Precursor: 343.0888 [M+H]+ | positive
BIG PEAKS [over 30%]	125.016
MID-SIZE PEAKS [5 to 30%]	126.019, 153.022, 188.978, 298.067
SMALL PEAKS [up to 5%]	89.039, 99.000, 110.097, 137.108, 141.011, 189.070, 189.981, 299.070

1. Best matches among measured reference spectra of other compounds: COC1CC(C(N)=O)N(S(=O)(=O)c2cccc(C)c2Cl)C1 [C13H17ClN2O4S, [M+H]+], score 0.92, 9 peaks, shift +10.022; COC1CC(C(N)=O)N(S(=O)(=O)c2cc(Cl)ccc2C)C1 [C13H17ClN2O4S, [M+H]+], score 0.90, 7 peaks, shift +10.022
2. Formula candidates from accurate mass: C15H19ClN2O3S (+3.0 ppm), C10H11FN8O5 (-6.2 ppm), C16H9F3N6 (-7.5 ppm), C13H18F3O5P (-8.4 ppm); 102 CHNOPSFCl formulas within 10 ppm
3. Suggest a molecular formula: C15H19ClN2O3S
4. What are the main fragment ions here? 298.067 C14H17ClNO2S+; 188.978 C7H6ClO2S+; 125.016 C7H6Cl+
5. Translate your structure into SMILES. Cc1cccc(Cl)c1S(=O)(=O)N1CC2CCCC2C1C(N)=O
6. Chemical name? 2-(2-chloro-6-methylbenzenesulfonyl)-octahydrocyclopenta[c]pyrrole-1-carboxamide
7. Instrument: Bruker timsTOF Pro 2
8. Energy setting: 40 eV
9. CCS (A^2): 168.1
